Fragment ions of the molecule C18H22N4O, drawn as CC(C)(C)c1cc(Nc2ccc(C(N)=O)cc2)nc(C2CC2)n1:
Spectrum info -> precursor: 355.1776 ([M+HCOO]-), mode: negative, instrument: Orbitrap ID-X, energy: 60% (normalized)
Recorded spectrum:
mz,intensity,formula
41.9980,6,CNO-
44.9976,8,
266.1661,14,C17H20N3-
291.1617,8,C18H19N4-
293.1409,17,C17H17N4O-
309.1722,100,C18H21N4O-
